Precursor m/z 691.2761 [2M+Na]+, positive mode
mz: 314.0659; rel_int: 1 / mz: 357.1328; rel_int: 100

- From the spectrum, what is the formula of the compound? C19H18N4O2
- Peak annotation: 357.1328 C19H18N4NaO2+
- Instrument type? Bruker timsTOF Pro 2
- Collision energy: 40 eV
- Collision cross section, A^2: 252.0
